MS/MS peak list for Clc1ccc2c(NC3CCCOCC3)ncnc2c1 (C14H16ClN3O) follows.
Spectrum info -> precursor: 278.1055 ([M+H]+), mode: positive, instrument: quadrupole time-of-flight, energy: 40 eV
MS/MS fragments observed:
BEGIN PEAKS
(77.040 25) C6H5+
(79.055 115) C6H7+
(81.071 246) C6H9+
(157.064 41)
(163.006 226) C8H4ClN2+
(165.022 82) C8H6ClN2+
(180.033 999) C8H7ClN3+
(192.033 507) C9H7ClN3+
(278.106 44) C14H17ClN3O+
END PEAKS
Collision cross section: 163.2
